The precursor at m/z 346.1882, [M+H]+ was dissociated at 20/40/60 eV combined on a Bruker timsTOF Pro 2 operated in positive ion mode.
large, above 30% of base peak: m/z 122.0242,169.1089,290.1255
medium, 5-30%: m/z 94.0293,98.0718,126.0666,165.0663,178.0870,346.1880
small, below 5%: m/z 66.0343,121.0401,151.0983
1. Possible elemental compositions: C17H23N5O3 (+2.4 ppm), C13H27F3N3O2P (+4.7 ppm), C15H20FN9 (-4.8 ppm), C17H23F4N3 (-5.5 ppm), C17H26ClF2N3 (+7.5 ppm); 36 CHNOPSFCl formulas within 10 ppm
2. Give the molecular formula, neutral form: C17H23N5O3
3. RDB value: 9
4. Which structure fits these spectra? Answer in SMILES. C1COC(c2nc(C)n[nH]2)CN1C(=O)c1cccnc1OCC(C)C
